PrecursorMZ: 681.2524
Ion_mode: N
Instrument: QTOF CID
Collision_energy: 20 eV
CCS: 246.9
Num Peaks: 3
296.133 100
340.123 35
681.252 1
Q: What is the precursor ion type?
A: [2M-H]-
Q: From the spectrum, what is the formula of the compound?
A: C16H23NO5S
Q: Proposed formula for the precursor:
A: C32H45N2O10S2-
Q: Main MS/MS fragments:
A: 340.123 C16H22NO5S-; 296.133 C15H22NO3S-
Q: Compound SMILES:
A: Cc1cc(C)c(S(=O)(=O)N(C)C2CCOC2)c(C)c1CC(=O)O
